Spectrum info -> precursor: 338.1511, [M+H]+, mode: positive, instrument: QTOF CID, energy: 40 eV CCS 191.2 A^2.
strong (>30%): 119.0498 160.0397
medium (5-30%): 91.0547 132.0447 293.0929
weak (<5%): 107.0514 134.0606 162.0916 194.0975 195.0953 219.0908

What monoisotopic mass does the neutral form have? 337.1426
Looking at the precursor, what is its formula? C19H20N3O3+
Which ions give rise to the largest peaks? 293.0929 C17H13N2O3+, 160.0397 C9H6NO2+, 119.0498 C8H7O+
Neutral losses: C2H7N (dimethylamine or ethylamine) to 293.0929
Composition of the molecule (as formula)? C19H19N3O3
Sum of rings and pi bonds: 12
Structure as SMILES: CCNC(=O)c1cccc(CNC(=O)c2ccc3c(c2)CC(=O)N3)c1
Name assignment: N-{[3-(ethylcarbamoyl)phenyl]methyl}-2-oxo-2,3-dihydro-1H-indole-5-carboxamide
